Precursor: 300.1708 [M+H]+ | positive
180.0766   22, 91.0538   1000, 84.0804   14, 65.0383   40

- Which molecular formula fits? C17H21N3O2
- Which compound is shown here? 1-benzyl-3-methyl-6-piperidin-1-ylpyrimidine-2,4-dione
- Candidate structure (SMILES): Cn1c(=O)cc(N2CCCCC2)n(Cc2ccccc2)c1=O
- MS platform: Orbitrap ID-X
- Collision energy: NCE 60
